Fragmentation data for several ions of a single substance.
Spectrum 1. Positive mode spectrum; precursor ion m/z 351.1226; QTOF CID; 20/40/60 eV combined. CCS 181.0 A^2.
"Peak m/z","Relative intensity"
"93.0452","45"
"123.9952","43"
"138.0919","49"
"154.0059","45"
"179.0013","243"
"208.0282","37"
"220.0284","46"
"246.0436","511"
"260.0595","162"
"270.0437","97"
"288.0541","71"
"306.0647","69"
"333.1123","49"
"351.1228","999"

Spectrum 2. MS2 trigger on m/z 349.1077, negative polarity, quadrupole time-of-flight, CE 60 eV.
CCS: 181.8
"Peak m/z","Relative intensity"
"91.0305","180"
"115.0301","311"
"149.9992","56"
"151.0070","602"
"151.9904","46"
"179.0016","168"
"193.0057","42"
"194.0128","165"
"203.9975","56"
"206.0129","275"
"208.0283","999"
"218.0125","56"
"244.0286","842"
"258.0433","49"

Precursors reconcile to 350.1153 from 351.1226 as [M+H]+, 350.1150 from 349.1077 as [M-H]-.
From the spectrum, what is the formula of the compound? C16H19ClN4O3. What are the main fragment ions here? from the [M+H]+ precursor, 288.0541 C14H11ClN3O2+; 270.0437 C14H9ClN3O+; 260.0595 C13H11ClN3O+; 246.0436 C12H9ClN3O+; 179.0013 C8H4ClN2O+. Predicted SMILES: CN(C)C(=O)CC1CN(c2nc(O)c3ccc(Cl)cc3n2)CC1O.
